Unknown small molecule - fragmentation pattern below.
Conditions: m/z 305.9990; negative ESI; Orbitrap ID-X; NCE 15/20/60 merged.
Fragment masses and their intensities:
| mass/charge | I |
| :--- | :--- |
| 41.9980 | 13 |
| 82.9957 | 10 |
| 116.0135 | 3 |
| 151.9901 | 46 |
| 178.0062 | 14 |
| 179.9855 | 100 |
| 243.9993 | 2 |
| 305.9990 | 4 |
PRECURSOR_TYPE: [M-H]-. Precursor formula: C14H9ClNO3S-. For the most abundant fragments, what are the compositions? 179.9855 C8H3ClNO2-, 178.0062 C9H5ClNO-, 151.9901 C7H3ClNO-. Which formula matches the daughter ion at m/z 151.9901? C7H3ClNO-. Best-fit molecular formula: C14H10ClNO3S. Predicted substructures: lactam; ketone; alcohol; benzene ring; thiophene; aryl chloride. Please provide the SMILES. O=C(CC1(O)C(=O)Nc2ccc(Cl)cc21)c1cccs1.
